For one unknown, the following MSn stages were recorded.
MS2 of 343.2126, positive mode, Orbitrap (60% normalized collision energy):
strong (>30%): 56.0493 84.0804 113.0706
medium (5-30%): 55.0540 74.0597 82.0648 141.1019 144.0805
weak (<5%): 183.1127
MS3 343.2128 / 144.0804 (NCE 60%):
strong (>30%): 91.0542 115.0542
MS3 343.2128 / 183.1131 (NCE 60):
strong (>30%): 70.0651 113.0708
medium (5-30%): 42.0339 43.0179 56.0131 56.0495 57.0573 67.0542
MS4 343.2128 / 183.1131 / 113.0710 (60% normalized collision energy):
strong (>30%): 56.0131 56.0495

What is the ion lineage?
C19H27N4O2+, minus C9H17N3O2 gives C10H10N+
C19H27N4O2+, minus C10H12N2 gives C9H15N2O2+, minus C4H6O gives C5H9N2O+
ADDUCT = [M+H]+
FORMULA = C19H26N4O2
SMILES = C(C)(=O)N(C)C1CCN(C(=O)NCCc2cccc3[nH]ccc23)CC1
